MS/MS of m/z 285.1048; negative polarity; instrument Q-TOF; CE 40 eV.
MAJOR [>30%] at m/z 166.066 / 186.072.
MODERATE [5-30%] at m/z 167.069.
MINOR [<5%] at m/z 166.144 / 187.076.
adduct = [M-H]-
neutral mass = 286.1118
candidate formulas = C16H15FN2O2 (+1.1 ppm), C9H15FN8S (-1.3 ppm), C8H22N4O3S2 (-4.4 ppm), C12H24Cl2O3 (+6.4 ppm); 32 CHNOPSFCl formulas within 10 ppm
formula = C16H15FN2O2
smiles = C(=O)(NC1COC1)c1cc(C2CC2)nc2ccc(F)cc12
